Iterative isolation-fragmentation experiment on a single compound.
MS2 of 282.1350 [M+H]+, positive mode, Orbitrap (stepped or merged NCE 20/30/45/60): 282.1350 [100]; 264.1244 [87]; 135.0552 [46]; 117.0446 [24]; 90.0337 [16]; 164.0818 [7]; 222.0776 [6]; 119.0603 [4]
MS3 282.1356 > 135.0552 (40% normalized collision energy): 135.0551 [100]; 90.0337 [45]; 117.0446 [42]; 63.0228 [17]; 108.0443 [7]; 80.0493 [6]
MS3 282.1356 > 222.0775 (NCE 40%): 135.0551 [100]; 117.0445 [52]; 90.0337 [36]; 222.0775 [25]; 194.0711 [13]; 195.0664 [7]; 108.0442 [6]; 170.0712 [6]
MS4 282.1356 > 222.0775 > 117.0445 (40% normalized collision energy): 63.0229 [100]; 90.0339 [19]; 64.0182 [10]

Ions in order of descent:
C15H16N5O+ -(C8H9N3)-> C7H7N2O+
C15H16N5O+ -(C3H8O)-> C12H8N5+ -(C5H3N3)-> C7H5N2+
Formula: C15H15N5O. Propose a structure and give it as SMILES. Cc1nc(C(=O)Nc2cc3n(n2)CCCC3)ccc1C#N.
